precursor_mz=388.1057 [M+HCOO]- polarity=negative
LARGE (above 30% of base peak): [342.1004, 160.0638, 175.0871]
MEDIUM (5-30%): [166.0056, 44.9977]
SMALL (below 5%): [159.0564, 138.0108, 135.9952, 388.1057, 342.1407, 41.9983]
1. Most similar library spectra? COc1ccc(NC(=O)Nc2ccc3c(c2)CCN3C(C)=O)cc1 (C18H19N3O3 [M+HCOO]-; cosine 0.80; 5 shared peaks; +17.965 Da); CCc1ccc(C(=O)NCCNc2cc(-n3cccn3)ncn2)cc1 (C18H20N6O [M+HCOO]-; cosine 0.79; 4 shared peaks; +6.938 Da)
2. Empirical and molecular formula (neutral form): C18H18ClN3O2
3. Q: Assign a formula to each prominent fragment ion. 342.1004 C18H17ClN3O2-, 175.0871 C10H11N2O-, 159.0564 C9H7N2O-
4. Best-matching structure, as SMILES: CN1C(=O)CCc2cc(NC(=O)NCc3ccc(Cl)cc3)ccc21
5. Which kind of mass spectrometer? Orbitrap ID-X, MSn scans merged into one pseudo-MS2
6. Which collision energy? stepped or merged NCE 15/20/40/60
